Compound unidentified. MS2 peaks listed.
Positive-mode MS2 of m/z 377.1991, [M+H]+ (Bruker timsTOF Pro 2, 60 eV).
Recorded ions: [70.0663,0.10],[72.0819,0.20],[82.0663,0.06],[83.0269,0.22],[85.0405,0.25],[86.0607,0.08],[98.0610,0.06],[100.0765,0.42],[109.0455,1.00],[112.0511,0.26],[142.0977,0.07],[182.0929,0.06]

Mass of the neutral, [M+H]+ basis: 377.1991 - 1.0073 = 376.1918 Da
Taking C19H25FN4O3 from the 67 candidates at 10 ppm (+2.0 ppm error, RDBE 9).
Assign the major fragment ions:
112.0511 C4H6N3O+, loss of C15H20FNO2
109.0455 C7H6F+, loss of C12H20N4O3; fluorobenzyl
100.0765 C5H10NO+, loss of C14H16FN3O2; methylene-morpholinium
86.0607 C4H8NO+, loss of C15H18FN3O2
85.0405 C3H5N2O+, loss of C16H21FN2O2
72.0819 C4H10N+, loss of C15H16FN3O3
70.0663 C4H8N+, loss of C15H18FN3O3
Portions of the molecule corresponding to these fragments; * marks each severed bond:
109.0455 *Cc1ccc(F)cc1
86.0607 *C(=O)NC(*)CC
85.0405 *c1nnc(C)o1
72.0819 *CC(CC)N*
Candidate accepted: c1cc(F)ccc1CC(CC)NC(=O)N1CC(C)OC(c2nnc(C)o2)C1, C19H25FN4O3.
